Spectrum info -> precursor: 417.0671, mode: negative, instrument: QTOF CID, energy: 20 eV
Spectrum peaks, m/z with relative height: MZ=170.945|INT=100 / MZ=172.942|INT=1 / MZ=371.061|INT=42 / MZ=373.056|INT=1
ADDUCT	[M+HCOO]-
FORMULA	C15H21BrN2O4
FRAGMENTS	371.061 C15H20BrN2O4-; 170.945 C6H4BrO-
RDBE	6
SMILES	CC(CNC(=O)N1CCOC(CO)C1)Oc1ccccc1Br
